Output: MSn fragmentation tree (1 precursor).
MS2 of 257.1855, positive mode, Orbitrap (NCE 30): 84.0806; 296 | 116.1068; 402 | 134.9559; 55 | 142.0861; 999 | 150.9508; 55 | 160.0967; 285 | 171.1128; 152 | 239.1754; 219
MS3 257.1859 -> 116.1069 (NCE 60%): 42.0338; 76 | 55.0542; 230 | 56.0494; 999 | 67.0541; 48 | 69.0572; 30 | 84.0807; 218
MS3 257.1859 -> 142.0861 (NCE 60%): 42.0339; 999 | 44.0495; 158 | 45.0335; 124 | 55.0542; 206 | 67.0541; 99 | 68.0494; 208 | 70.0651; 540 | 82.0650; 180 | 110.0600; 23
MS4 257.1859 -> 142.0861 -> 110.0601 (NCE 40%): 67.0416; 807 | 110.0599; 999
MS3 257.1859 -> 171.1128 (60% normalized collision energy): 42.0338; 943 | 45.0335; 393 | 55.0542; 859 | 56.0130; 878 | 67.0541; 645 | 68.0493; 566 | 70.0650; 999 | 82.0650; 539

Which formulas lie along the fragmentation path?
C13H25N2O3+ -(C7H11NO2)-> C6H14NO+
C13H25N2O3+ -(C6H13NO)-> C7H12NO2+ -(CH4O)-> C6H8NO+
C13H25N2O3+ -(C5H10O)-> C8H15N2O2+
Question: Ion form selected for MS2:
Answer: [M+H]+
Question: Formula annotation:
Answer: C13H24N2O3
Question: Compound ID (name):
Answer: N-[2-(1-hydroxycyclobutyl)ethyl]-3-methoxypiperidine-1-carboxamide
Question: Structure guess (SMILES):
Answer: COC1CCCN(C(=O)NCCC2(O)CCC2)C1
